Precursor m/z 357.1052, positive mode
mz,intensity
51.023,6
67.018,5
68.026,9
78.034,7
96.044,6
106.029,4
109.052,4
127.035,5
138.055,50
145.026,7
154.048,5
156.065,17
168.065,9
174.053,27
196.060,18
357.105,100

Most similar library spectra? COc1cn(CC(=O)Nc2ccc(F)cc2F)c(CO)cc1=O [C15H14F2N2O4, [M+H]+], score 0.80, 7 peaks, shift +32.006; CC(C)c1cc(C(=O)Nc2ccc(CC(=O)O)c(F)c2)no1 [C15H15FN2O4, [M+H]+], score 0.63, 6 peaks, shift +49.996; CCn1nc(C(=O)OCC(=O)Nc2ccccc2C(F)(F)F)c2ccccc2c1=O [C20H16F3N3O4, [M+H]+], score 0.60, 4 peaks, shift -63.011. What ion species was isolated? [M+H]+. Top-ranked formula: C16H15F3N2O4. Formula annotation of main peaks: 196.060 C9H10NO4+; 174.053 C8H7F3N+; 138.055 C7H8NO2+. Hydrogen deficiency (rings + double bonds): 9. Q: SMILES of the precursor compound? COc1cn(CC(=O)Nc2cccc(C(F)(F)F)c2)c(CO)cc1=O. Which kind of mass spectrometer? Orbitrap ID-X, MSn scans merged into one pseudo-MS2. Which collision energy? NCE 20/40/45/60 merged.
